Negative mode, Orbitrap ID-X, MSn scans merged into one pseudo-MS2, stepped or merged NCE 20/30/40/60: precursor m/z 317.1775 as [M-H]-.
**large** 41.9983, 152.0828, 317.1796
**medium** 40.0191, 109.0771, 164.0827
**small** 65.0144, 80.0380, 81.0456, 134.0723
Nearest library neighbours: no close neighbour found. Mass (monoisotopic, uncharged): 318.1856. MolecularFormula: C17H23FN4O. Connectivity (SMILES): CCCc1cc(C(=O)NCC(c2cccc(F)c2)N(C)C)n[nH]1.
